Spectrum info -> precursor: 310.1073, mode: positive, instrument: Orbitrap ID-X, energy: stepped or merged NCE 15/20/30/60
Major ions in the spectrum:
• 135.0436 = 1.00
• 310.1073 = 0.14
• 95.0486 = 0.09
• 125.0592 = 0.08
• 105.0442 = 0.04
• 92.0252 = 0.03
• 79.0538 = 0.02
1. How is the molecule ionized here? [M+H]+
2. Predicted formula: C18H15NO4
3. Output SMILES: COc1ccc(C(=O)Oc2cc(=O)n(C)c3ccccc23)cc1
